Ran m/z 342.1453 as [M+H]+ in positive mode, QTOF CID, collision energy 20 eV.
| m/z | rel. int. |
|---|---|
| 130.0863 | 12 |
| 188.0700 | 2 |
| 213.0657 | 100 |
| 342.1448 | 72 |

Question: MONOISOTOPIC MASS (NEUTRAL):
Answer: 341.1376
Question: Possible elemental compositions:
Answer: C18H19N3O4 (+1.4 ppm), C11H16F5N7 (-2.1 ppm), C12H24ClN3O6 (+7.8 ppm), C21H21ClFN (+9.9 ppm); 57 CHNOPSFCl formulas within 10 ppm
Question: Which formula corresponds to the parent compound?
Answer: C18H19N3O4
Question: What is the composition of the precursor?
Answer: C18H20N3O4+
Question: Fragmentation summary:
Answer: 213.0657 C12H9N2O2+; 130.0863 C6H12NO2+
Question: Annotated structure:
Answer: O=C(O)C1CCN(C(=O)Nc2ccnc(Oc3ccccc3)c2)CC1
